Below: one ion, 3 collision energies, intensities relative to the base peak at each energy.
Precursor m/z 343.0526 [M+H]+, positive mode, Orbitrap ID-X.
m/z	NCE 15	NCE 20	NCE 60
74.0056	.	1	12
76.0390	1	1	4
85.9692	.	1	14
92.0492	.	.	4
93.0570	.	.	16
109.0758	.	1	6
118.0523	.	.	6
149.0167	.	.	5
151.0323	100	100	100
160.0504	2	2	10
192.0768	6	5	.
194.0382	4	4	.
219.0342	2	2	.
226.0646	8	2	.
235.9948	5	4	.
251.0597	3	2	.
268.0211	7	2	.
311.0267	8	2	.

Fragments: 160.0504 C8H6N3O+; 151.0323 C7H7N2S+; 93.0570 C6H7N+; 85.9692 C2NOS+; 74.0056 C2H4NS+
Formula: C12H14N4O4S2
Smiles: COC(=O)N=C(S)Nc1ccccc1NC(S)=NC(=O)OC
Name: dimethyl 4,4-o-phenylene-bis (3-thiophanate)
